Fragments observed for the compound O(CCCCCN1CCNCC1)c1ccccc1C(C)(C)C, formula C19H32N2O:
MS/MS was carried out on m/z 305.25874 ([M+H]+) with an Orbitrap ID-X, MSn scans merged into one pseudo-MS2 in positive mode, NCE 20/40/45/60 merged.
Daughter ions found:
44.04937	51	C2H6N+
58.06495	53	C3H8N+
69.06968	65	C5H9+
99.09146	171	C5H11N2+
112.11191	100	C7H14N+
114.12754	57	C7H16N+
155.15414	170	C9H19N2+
305.25877	999	C19H33N2O+
